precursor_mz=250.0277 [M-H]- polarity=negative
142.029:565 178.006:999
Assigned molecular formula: C12H10ClNO3
What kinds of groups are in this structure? ester, aldehyde, benzene ring, indole, aryl chloride
What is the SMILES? CCOC(=O)c1[nH]c2ccc(Cl)cc2c1C=O
MS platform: Orbitrap ID-X
CE: NCE 60%
